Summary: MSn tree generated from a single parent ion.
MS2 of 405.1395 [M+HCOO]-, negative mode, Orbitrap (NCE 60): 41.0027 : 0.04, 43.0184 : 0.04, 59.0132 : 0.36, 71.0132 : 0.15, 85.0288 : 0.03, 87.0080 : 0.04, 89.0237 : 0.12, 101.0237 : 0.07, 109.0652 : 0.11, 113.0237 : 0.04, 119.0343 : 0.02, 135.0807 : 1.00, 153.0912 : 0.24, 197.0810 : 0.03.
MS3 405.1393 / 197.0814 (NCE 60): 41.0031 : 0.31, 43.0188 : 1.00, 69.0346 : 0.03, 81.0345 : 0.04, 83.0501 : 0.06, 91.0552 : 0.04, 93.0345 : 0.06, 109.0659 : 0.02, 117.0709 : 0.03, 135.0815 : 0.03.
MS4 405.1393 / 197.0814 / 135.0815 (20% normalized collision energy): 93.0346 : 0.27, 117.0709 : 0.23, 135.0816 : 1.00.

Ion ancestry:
C17H25O11-, minus C7H12O7 gives C10H13O4-, minus CH2O3 gives C9H11O-
Suggest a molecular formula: C16H24O9
Chemical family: Lipids and lipid-like molecules > Prenol lipids > Terpene glycosides
What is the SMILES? CC1CCC2C(C(=O)O)=COC(OC3OC(CO)C(O)C(O)C3O)C12
Molecule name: 8-Epideoxyloganic acid
Taxonomic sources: Argylia radiata, Nepeta cataria and 6 more
